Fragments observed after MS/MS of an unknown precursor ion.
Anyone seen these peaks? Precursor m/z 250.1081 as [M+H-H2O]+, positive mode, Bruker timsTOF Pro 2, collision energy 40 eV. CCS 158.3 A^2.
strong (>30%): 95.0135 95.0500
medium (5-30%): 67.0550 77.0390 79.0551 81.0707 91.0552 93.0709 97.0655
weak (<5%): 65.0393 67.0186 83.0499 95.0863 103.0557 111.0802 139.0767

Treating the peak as [M+H-H2O]+ leaves a neutral of 250.1081 + 17.0033 = 267.1114 Da.
My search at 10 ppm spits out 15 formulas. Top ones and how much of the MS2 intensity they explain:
C10H18FNO6 -1.6 ppm, 95%
C13H17NO5 +2.7 ppm, 100%
C7H18N5O4P +6.5 ppm, 100%
C11H14FN5O2 -6.6 ppm, 64%
C12H18N3O2P -8.5 ppm, 64%
Result: C13H17NO5 (+2.7 ppm, RDBE 6). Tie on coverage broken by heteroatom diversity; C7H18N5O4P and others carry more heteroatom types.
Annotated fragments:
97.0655 C6H9O+, loss of C7H7NO3
95.0500 C6H7O+, loss of C7H9NO3
95.0135 C5H3O2+, loss of C8H13NO2
91.0552 C7H7+, loss of C6H9NO4
77.0390 C6H5+, loss of C7H11NO4
Spectrum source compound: O=C(NCC(C(=O)O)C1CCOCC1)c1ccoc1, C13H17NO5.
